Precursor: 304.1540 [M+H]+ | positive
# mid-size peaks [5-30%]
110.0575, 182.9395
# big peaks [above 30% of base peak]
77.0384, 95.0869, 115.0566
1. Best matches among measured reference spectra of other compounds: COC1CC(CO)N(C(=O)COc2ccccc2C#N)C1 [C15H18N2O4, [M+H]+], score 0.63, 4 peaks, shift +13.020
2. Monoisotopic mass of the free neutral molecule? 303.1471
3. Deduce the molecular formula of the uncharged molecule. C17H21NO4
4. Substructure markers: 77.0384 = phenyl
5. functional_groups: carboxylic acid; amide; methoxy; benzene ring
6. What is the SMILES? COCc1cc(NC(=O)C23CCC(CC2)C3)cc(C(=O)O)c1
7. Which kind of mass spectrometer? Bruker timsTOF Pro 2
8. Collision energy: 60 eV
9. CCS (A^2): 250.1
